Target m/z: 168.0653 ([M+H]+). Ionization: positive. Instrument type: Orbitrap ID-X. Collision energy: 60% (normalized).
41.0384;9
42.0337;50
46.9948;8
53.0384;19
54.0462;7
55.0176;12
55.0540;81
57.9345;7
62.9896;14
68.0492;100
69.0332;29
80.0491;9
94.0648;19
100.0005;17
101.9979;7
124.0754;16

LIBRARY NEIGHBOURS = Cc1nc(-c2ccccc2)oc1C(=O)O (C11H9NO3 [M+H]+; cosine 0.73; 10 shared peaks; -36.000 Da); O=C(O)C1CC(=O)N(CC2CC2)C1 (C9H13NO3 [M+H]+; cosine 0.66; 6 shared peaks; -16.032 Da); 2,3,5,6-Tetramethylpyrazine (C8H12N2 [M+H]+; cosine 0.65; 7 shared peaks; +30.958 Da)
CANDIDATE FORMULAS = C6H11F2NS (0.0 ppm), C8H9NO3 (-1.3 ppm)
FORMULA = C8H9NO3
SMILES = c1(C(=O)O)oc(C2CC2)nc1C
NAME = 2-cyclopropyl-4-methyl-1,3-oxazole-5-carboxylic acid
